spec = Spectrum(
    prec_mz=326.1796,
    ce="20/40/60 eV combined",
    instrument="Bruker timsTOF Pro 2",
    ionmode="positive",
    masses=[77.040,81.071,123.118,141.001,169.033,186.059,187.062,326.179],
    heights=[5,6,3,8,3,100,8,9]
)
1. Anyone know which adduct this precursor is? [M+H]+
2. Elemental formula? C17H27NO3S
3. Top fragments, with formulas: 186.059 C8H12NO2S+; 169.033 C8H9O2S+; 141.001 C6H5O2S+; 81.071 C6H9+; 77.040 C6H5+
4. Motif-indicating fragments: 77.040 = phenyl
5. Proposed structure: CC(CO)(NCCS(=O)(=O)c1ccccc1)C1CCCCC1
